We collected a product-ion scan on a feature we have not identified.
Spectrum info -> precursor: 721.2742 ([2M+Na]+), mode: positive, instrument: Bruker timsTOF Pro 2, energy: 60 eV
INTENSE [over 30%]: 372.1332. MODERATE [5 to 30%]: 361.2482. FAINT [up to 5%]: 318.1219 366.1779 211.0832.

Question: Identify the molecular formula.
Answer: C20H19N3O3
Question: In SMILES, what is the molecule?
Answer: COC(=O)c1cc(C(=O)Nc2c(C)cccc2C)n(-c2ccccc2)n1
